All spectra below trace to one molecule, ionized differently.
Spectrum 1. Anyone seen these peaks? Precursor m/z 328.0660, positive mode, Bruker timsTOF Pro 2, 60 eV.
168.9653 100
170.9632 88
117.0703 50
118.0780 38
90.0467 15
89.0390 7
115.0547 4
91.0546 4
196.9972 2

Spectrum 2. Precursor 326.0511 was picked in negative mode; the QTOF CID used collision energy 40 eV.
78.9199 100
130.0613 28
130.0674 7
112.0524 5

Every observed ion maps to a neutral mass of 327.0587 from 328.0660 as [M+H]+, 327.0584 from 326.0511 as [M-H]-.
formula	C13H18BrN3O2
fragments	from the [M+H]+ precursor, 168.9653 C7H6Br+; 118.0780 C9H10+; 117.0703 C9H9+; 90.0467 C7H6+; 89.0390 C7H5+
smiles	CC(Cc1ccc(Br)cc1)NC(=O)CNC(=O)CN
